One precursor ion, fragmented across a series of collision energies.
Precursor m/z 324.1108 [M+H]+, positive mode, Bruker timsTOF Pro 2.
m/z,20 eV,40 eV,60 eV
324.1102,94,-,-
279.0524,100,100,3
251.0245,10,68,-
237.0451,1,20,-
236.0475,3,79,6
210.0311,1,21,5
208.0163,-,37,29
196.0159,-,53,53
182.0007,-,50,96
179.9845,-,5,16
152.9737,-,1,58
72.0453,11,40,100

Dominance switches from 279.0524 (C9H10F3N4OS+) to 72.0453 (C3H6NO+) across the collision energy range.
1. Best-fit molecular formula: C11H16F3N5OS
2. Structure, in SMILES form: CN(C)C(=O)N1CCCN(c2nnc(C(F)(F)F)s2)CC1
